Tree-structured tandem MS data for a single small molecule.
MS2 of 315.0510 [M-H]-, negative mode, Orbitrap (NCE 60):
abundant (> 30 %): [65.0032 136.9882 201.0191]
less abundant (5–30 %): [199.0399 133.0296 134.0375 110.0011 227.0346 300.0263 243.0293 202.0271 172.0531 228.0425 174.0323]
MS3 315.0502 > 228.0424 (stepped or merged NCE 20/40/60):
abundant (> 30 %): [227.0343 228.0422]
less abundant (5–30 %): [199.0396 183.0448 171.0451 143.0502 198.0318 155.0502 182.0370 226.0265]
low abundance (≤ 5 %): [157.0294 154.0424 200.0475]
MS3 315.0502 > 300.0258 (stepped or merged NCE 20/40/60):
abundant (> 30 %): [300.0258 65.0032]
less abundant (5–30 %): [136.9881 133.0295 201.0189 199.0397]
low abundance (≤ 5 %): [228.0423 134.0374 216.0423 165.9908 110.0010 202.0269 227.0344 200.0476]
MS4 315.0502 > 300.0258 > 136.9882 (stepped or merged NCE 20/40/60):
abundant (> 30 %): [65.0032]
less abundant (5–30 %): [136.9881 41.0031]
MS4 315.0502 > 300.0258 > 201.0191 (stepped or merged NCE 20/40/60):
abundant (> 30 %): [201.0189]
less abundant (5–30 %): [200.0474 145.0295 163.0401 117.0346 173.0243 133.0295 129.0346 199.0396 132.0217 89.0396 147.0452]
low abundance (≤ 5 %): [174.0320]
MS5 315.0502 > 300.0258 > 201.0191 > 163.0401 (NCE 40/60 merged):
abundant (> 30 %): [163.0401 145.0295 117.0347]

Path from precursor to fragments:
C16H11O7- -(CH3)-> C15H8O7-
Deduce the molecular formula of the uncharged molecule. C16H12O7. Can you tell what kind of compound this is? Phenylpropanoids and polyketides > Flavonoids > O-methylated flavonoids. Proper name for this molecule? 6-Methoxyluteolin. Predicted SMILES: COc1c(O)cc2oc(-c3ccc(O)c(O)c3)cc(=O)c2c1O. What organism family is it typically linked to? Asteraceae.
